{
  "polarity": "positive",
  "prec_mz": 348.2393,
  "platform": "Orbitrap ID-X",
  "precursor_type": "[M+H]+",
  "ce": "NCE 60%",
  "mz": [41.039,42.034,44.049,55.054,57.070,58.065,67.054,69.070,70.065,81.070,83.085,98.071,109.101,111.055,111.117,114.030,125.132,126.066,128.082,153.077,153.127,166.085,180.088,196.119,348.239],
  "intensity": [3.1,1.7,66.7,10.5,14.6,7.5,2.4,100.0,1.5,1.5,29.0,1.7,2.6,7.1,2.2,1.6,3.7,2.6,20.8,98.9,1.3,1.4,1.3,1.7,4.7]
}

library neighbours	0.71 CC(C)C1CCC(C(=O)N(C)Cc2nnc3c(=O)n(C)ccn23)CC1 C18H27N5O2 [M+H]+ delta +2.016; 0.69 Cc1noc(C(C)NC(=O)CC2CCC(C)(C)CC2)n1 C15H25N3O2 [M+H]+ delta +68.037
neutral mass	347.2321
candidate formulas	C18H29N5O2 (-0.3 ppm), C18H37NOS2 (+1.1 ppm), C13H30ClN9 (+2.2 ppm), C13H29F4N5O (+3.5 ppm), C17H33NO6 (+3.6 ppm); 6 CHNOPSFCl formulas within 5 ppm
formula	C18H29N5O2
fragments	153.077 C6H9N4O+, 83.085 C6H11+, 69.070 C5H9+, 57.070 C4H9+, 44.049 C2H6N+
diagnostic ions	57.070 = butyl cation
rdbe	7
smiles	N1(C)CCn2c(CN(C)C(=O)CC3CCC(C)(C)CC3)nnc2C1=O
